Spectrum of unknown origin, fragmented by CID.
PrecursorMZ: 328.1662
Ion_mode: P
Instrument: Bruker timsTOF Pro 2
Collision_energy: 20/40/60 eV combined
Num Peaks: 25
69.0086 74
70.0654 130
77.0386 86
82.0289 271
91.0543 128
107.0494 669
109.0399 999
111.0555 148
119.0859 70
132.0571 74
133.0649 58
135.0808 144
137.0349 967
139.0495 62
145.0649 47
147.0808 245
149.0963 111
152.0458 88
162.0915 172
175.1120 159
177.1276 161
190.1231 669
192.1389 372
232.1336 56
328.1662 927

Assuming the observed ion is [M+H]+, M is 328.1662 - 1.0073 = 327.1589 Da.
36 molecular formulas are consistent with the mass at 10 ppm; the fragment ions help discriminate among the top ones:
C15H22FN3O4 -1.6 ppm, 99%
C18H21N3O3 +1.9 ppm, 99%
C13H22ClN7O +4.5 ppm, 100%
C12H22N7O2P +5.1 ppm, 100%
C11H18FN9O2 +6.6 ppm, 100%
Coverage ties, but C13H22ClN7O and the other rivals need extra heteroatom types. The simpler C18H21N3O3 is right (+1.9 ppm; RDBE 10).
Explaining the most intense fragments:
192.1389 C12H18NO+, loss of C6H4N2O2
190.1231 C12H16NO+, loss of C6H6N2O2
137.0349 C6H5N2O2+, loss of C12H17NO
109.0399 C5H5N2O+, loss of C13H17NO2
107.0494 C7H7O+, loss of C11H15N3O2
Fragment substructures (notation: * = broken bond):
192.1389 *N1CCCC1c1ccc(OCC)cc1
190.1231 *N1CCCC1c1ccc(OCC)cc1
137.0349 *C(=O)Cn1cccnc1=O
109.0399 *Cn1cccnc1=O
Structure: CCOc1ccc(C2CCCN2C(=O)Cn2cccnc2=O)cc1 (C18H21N3O3).
